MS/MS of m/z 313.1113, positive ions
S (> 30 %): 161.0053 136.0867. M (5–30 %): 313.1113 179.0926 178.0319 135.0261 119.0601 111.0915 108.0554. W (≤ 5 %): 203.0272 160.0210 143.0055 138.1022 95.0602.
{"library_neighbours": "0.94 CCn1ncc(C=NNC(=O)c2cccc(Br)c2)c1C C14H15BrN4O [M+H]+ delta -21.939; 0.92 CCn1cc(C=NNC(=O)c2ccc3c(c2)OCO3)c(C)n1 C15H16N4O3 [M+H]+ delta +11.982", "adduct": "[M+H]+", "formula": "C16H16N4OS", "fragments": "179.0926 C8H11N4O+, 161.0053 C9H5OS+, 136.0867 C7H10N3+, 111.0915 C6H11N2+, 108.0554 C5H6N3+", "smiles": "CCn1ncc(C=NNC(=O)c2csc3ccccc23)c1C", "instrument": "Orbitrap ID-X", "collision_energy": "30% (normalized)"}
